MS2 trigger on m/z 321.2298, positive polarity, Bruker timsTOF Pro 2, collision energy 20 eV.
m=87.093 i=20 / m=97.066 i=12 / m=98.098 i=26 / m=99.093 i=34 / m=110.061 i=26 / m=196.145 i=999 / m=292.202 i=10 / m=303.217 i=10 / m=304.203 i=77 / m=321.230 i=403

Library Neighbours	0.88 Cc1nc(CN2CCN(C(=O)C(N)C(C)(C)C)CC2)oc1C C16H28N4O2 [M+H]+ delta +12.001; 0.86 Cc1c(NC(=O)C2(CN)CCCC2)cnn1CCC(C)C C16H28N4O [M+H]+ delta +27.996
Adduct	[M+H]+
Formula	C17H28N4O2
Fragments	304.203 C17H26N3O2+; 196.145 C10H18N3O+; 99.093 C5H11N2+
Rdbe	6
Groups	amide, primary amine, tertiary amine, piperazine
Smiles	Cc1nc(CN2CCN(C(=O)C3(CN)CCCC3)CC2)oc1C
